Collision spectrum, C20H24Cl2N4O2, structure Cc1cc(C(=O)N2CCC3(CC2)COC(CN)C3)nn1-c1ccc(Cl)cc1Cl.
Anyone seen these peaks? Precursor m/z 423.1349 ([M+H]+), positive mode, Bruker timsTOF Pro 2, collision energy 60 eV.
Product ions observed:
strong (>30%): 190.0306 252.9939
medium (5-30%): 163.0191 183.9724 189.0221 218.0247
weak (<5%): 155.0610 185.9879 209.9750
CCS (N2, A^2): 204.1
